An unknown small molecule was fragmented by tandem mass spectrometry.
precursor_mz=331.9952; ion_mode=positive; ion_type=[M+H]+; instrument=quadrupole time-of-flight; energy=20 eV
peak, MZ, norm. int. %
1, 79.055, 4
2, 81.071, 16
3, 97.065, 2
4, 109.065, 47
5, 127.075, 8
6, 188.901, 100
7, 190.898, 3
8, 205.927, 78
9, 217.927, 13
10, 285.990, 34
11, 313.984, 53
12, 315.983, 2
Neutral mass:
330.9878
Which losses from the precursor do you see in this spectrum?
H2O (water) to 313.984
Molecular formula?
C12H14BrNO3S
What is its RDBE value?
6
Groups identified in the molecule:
carboxylic acid, amide, thiophene, aryl bromide
Proposed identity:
3-[(4-bromothiophen-2-yl)formamido]-2-(cyclopropylmethyl)propanoic acid
Tentative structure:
c1sc(C(=O)NCC(CC2CC2)C(=O)O)cc1Br
